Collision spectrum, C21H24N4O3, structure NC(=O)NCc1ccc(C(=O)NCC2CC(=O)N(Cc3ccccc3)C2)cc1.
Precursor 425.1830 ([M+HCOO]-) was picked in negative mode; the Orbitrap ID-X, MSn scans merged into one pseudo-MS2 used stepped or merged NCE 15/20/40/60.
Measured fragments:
m/z;I(rel);Ion
41.9983;30;CNO-
44.9977;46;
59.0249;6;CH3N2O-
149.0718;10;C8H9N2O-
336.1716;4;C20H22N3O2-
379.1775;100;C21H23N4O3-
